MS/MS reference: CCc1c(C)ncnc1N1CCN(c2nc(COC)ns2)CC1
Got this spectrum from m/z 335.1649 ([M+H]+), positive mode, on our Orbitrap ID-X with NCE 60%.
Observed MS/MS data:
125.0168 12
127.0324 29
134.0713 30
136.0870 16
137.0947 12
148.0870 23
149.0948 12
150.1026 63
162.1027 47
164.1183 100
198.0697 16
232.1560 12
